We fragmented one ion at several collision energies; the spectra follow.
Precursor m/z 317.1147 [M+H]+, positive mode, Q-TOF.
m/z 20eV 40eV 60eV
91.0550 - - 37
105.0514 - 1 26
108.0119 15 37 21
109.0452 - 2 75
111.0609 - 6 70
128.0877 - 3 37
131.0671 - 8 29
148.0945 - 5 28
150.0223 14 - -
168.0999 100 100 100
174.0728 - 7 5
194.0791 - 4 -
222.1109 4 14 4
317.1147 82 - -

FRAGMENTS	222.1109 C10H15F3NO+, 168.0999 C7H13F3N+, 150.0223 C4H8NO3S+, 148.0945 C7H12F2N+, 131.0671 C7H9F2+, 128.0877 C7H11FN+, 111.0609 C7H8F+, 108.0119 C2H6NO2S+
FORMULA	C11H19F3N2O3S
NAME	N-{3-[2-methyl-3-(trifluoromethyl)piperidin-1-yl]-3-oxopropyl}methanesulfonamide
SMILES	CC1C(C(F)(F)F)CCCN1C(=O)CCNS(C)(=O)=O
